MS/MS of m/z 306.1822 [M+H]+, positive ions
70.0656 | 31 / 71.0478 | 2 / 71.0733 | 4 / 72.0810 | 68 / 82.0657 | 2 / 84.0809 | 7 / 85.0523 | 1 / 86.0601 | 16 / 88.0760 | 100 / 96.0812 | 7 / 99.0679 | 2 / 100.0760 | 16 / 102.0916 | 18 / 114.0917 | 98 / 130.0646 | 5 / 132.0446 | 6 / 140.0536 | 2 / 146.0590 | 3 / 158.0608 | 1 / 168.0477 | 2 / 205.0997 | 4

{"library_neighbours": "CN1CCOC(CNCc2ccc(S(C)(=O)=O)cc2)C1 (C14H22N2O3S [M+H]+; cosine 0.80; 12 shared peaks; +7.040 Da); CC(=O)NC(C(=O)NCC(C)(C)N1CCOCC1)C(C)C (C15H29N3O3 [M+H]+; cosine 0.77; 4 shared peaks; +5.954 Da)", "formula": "C16H23N3O3", "precursor_ion": "C16H24N3O3+", "diagnostic_ions": "100.0760 = methylene-morpholinium", "rdbe": "7", "smiles": "CN1CCOC(CNCC(O)COc2ccc(C#N)cc2)C1", "instrument": "Bruker timsTOF Pro 2", "collision_energy": "40 eV", "ccs": "180.7"}
